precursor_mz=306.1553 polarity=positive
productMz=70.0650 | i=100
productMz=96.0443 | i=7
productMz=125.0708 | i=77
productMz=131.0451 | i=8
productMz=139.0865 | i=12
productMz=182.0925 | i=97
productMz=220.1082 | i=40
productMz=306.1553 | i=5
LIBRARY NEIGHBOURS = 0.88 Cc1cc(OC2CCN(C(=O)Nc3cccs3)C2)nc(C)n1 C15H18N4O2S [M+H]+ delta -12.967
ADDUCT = [M+H]+
FORMULA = C14H19N5O3
FRAGMENTS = 182.0925 C8H12N3O2+, 125.0708 C6H9N2O+, 70.0650 C4H8N+
DIAGNOSTIC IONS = 70.0650 = pyrrolinium (proline/pyrrolidine immonium)
GROUPS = imide; urea; pyrrolidine; pyrimidine
SMILES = Cc1cc(C)nc(OC2CCN(C(=O)N3CCNC3=O)C2)n1
INSTRUMENT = Orbitrap ID-X
COLLISION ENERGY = NCE 30
